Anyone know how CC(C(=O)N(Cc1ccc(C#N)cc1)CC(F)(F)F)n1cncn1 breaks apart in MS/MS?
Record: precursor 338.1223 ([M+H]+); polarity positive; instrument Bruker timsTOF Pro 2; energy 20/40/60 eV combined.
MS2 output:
**strong (above 30% of base peak)** 338.123,116.050
**medium (5-30%)** 130.066,89.040,103.055,241.096,269.091,70.042
CCS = 180.5
